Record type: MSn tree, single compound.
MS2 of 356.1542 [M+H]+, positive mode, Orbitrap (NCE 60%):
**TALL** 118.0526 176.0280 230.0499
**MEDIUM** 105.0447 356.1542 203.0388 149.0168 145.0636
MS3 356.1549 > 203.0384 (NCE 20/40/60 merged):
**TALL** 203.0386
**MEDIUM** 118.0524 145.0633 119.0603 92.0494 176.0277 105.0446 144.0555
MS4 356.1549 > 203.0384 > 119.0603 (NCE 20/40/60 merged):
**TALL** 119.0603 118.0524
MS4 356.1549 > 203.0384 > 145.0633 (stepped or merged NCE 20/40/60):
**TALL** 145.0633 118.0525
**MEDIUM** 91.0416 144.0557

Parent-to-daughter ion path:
C18H22N5OS+ -(C9H15NO)-> C9H7N4S+
1. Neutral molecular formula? C18H21N5OS
2. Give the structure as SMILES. c1ccncc1-c1cn2nc(N3CCOC4(CCCCC4)C3)sc2n1
